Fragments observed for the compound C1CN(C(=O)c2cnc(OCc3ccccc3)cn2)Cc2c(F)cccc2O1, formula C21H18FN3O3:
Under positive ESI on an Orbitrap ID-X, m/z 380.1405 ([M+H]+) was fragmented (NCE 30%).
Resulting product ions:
91.0542 387 C7H7+
231.0767 173
256.1081 999 C14H14N3O2+
